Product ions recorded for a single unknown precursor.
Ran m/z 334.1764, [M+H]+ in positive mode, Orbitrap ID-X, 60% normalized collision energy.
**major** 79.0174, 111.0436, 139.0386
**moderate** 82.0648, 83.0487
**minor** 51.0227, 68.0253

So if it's [M+H]+, the molecule itself is 334.1764 - 1.0073 = 333.1691 Da.
Mass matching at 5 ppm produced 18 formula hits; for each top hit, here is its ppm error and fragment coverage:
C17H23N3O4 +0.8 ppm, 100%
C14H24FN3O5 -2.6 ppm, 100%
C12H24ClN7O2 +3.4 ppm, 100%
Tie-break: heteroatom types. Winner C17H23N3O4 (+0.8 ppm, RDBE 8); runner-up C14H24FN3O5 needs more element kinds.
Fragment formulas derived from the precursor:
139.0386 C7H7O3+, loss of C10H17N3O
111.0436 C6H7O2+, loss of C11H17N3O2
83.0487 C5H7O+, loss of C12H17N3O3
82.0648 C5H8N+, loss of C12H16N2O4
79.0174 C5H3O+, loss of C12H21N3O3
51.0227 C4H3+, loss of C13H21N3O4
The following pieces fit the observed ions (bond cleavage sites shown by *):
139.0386 *Cc1ccc(C(=O)OC)o1
111.0436 *Cc1ccc(C(*)=O)o1
83.0487 *Cc1ccc(*)o1
82.0648 *C1CCN(*)CC1
Everything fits COC(=O)c1ccc(CN2CCC(c3nnc(C(C)C)o3)CC2)o1, a C17H23N3O4 molecule.
